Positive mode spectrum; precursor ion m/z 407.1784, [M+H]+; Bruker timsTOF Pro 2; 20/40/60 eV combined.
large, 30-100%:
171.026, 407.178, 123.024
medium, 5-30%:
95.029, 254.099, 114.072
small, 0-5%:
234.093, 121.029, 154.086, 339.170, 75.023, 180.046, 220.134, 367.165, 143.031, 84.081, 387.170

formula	C21H24F2N2O4
smiles	C1CC(Nc2cc(OC)cc(OC)c2)CN(C(=O)c2ccccc2OC(F)F)C1
